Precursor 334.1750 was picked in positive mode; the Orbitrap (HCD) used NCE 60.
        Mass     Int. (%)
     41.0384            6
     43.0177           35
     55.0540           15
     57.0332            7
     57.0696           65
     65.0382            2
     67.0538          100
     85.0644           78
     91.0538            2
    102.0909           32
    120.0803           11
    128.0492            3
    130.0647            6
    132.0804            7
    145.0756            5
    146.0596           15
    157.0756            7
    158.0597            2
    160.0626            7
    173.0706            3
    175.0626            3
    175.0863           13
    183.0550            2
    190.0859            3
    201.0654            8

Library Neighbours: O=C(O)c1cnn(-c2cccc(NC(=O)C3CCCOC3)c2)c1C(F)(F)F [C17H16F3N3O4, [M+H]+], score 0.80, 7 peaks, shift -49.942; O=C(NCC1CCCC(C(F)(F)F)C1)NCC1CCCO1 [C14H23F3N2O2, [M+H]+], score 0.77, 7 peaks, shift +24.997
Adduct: [M+H]+
Formula: C17H23N3O4
Precursor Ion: C17H24N3O4+
Smiles: c12ccc(NC(=O)NC3CCOCC3)cc1CN(C(=O)OC)CC2
